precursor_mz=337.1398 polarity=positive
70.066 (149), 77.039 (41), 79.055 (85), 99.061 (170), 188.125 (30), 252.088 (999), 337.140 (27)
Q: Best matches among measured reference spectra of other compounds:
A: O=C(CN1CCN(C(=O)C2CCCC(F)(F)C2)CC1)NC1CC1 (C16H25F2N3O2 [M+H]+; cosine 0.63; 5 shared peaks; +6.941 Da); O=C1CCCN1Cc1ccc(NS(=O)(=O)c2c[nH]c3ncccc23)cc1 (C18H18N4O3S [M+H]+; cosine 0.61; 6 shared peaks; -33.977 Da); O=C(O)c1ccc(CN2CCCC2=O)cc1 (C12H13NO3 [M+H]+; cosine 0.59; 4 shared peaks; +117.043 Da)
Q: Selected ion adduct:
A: [M+H]+
Q: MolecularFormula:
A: C14H22F2N2O3S
Q: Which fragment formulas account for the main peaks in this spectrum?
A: 252.088 C10H16F2NO2S+, 99.061 C6H8F+, 70.066 C4H8N+
Q: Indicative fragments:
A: 70.066 = pyrrolinium (proline/pyrrolidine immonium)
Q: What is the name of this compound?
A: N-cyclopropyl-1-[(2,2-difluorocyclopentyl)methanesulfonyl]pyrrolidine-2-carboxamide
Q: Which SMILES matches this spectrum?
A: O=C(NC1CC1)C1CCCN1S(=O)(=O)CC1CCCC1(F)F
Q: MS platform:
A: Bruker timsTOF Pro 2
Q: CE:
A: stepped 20/40/60 eV
Q: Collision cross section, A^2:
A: 170.9
